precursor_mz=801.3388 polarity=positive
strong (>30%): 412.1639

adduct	[2M+Na]+
formula	C23H23N3O3
precursor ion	C46H46N6NaO6+
fragments	412.1639 C23H23N3NaO3+
instrument	Bruker timsTOF Pro 2
collision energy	20 eV
ccs	275.5
